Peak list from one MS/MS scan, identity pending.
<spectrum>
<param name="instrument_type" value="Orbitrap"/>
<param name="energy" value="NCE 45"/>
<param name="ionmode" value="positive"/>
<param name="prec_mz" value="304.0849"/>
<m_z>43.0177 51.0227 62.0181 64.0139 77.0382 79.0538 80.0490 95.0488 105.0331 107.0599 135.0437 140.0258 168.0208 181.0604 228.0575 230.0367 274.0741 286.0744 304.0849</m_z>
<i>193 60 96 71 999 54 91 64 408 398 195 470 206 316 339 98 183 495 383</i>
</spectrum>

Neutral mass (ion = [M+H]+): 304.0849 - 1.0073 = 303.0776 Da.
Elemental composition C15H14ClN3O2 (+0.6 ppm, RDBE 10), picked from 23 formulas within 5 ppm.
Going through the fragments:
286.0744 C15H13ClN3O+, loss of water (H2O)
274.0741 C14H13ClN3O+, loss of formaldehyde (CH2O)
168.0208 C8H7ClNO+, loss of C7H8N2O
140.0258 C7H7ClN+, loss of C8H8N2O2
107.0599 C6H7N2+, loss of C9H8ClNO2
77.0382 C6H5+, loss of C9H10ClN3O2; phenyl
43.0177 C2H3O+, loss of C13H12ClN3O
In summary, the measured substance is Cc1ccc(NC(=O)c2cc3c(nn2)CCOC3)c(Cl)c1, of composition C15H14ClN3O2.
